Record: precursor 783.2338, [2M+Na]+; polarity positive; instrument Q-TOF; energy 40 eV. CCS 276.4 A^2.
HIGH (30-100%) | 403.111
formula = C18H24N2O3S2
